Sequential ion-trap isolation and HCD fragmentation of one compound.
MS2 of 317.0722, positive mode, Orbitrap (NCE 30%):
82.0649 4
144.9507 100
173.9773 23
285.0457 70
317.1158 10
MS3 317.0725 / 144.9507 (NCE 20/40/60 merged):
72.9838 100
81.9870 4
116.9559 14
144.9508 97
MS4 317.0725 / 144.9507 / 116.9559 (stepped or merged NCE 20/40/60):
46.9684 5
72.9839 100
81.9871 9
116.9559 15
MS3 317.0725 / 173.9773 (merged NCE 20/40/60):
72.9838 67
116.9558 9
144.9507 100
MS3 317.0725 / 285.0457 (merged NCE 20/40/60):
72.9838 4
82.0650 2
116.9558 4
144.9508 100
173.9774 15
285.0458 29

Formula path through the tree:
C13H18ClN2O3S+, minus C8H16N2O2 gives C5H2ClOS+, minus CO gives C4H2ClS+
C13H18ClN2O3S+, minus C7H13NO2 gives C6H5ClNOS+
C13H18ClN2O3S+, minus CH4O gives C12H14ClN2O2S+
{"adduct": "[M+H]+", "formula": "C13H17ClN2O3S", "smiles": "COC(=O)N1CCC(CNC(=O)c2ccc(Cl)s2)CC1"}
